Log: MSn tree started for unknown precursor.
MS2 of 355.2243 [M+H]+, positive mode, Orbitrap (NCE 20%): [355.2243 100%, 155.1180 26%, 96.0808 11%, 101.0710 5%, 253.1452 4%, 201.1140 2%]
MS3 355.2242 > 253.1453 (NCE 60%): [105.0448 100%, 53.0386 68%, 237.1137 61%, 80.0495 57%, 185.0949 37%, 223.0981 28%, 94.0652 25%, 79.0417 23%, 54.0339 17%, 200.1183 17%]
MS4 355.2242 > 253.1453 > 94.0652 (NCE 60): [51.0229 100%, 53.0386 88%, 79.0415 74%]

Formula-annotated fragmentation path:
C19H27N6O+ -(C4H10N2O)-> C15H17N4+ -(C9H9N3)-> C6H8N+
formula	C19H26N6O
smiles	c1c(CC)nc(-c2ccncc2)nc1NC1CCN(CC(=O)NC)CC1
